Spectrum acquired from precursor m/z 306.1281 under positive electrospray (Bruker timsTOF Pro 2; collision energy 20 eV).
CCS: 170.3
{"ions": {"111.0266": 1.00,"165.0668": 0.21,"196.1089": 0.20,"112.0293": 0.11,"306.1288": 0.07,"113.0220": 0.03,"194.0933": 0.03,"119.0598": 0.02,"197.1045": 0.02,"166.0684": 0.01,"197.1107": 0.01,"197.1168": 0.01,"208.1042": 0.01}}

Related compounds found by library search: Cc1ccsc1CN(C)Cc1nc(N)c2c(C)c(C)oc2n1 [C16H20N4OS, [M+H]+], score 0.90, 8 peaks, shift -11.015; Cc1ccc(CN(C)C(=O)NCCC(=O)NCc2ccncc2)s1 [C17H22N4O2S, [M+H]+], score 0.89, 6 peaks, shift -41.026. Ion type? [M+H]+. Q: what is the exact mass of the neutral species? 305.1198. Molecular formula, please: C15H19N3O2S. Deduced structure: Cc1ccc(CN(C)C(=O)c2c[nH]nc2C2CCOC2)s1.
